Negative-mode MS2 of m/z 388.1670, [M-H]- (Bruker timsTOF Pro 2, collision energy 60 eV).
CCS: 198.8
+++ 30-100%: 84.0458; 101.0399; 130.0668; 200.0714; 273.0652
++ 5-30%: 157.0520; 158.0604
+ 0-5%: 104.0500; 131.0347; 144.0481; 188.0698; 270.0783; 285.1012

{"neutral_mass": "389.1739", "precursor_ion": "C23H22N3O3-", "formula": "C23H23N3O3", "rdbe": "14", "groups": "amide; lactam; benzene ring; pyridine", "smiles": "Cn1cc(C(=O)NC(CN2CCCC2=O)c2ccccc2)c2ccccc2c1=O"}
